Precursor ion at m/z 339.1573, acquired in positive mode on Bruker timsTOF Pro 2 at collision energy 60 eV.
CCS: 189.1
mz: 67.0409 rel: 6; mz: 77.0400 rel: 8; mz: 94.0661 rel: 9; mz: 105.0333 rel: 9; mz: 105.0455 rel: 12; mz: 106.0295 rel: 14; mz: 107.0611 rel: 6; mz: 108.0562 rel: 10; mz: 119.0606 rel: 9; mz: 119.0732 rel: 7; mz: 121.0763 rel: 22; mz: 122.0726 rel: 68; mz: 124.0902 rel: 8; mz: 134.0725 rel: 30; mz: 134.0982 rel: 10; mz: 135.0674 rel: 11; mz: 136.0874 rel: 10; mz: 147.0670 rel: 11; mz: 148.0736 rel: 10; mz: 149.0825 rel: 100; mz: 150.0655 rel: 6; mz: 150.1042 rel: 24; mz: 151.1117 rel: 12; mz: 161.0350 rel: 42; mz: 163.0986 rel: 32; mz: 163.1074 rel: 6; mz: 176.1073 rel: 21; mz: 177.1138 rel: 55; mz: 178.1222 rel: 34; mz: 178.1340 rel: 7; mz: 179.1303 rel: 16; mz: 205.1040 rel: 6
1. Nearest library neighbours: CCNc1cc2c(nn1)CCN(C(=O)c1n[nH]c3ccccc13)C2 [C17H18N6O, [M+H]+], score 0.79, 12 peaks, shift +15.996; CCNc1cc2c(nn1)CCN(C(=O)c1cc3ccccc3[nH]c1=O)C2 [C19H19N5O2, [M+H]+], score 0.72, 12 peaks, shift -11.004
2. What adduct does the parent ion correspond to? [M+H]+
3. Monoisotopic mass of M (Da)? 338.1491
4. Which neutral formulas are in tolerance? C17H18N6O2 (+2.7 ppm), C19H24F2OS (-4.6 ppm), C22H18N4 (-9.2 ppm); 55 CHNOPSFCl formulas within 10 ppm
5. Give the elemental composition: C17H18N6O2
6. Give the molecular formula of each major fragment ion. 177.1138 C9H13N4+; 149.0825 C7H9N4+; 122.0726 C6H8N3+
7. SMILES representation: CCNc1cc2c(nn1)CCN(C(=O)c1cc(-c3ccco3)[nH]n1)C2
